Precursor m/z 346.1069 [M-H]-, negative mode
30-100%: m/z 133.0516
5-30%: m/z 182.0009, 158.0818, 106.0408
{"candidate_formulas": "C16H18ClN5O2 (-2.1 ppm), C12H24F2NO4PS (+2.9 ppm), C14H17ClF3N5 (+5.0 ppm); 43 CHNOPSFCl formulas within 5 ppm", "formula": "C16H18ClN5O2", "groups": "methoxy; benzene ring; aryl chloride", "smiles": "CCOc1c(Cl)cc(CNc2ccc3nc(C)nn3n2)cc1OC", "instrument": "Orbitrap ID-X", "collision_energy": "NCE 30"}
